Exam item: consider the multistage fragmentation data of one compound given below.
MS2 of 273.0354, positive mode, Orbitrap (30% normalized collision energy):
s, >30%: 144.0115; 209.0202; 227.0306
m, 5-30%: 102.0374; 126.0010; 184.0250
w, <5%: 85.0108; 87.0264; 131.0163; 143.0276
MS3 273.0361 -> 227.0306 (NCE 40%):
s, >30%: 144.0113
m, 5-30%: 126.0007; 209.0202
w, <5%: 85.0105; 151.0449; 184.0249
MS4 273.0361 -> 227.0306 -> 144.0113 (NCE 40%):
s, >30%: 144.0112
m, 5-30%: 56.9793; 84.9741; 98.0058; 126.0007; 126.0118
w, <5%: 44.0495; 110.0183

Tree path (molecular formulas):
C10H13N2O3S2+ -(CH2O2)-> C9H11N2OS2+
- What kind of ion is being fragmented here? [M+H]+
- Formula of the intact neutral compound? C10H12N2O3S2
- Proposed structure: Cc1nc(C(=O)NC2(C(=O)O)CCSC2)cs1
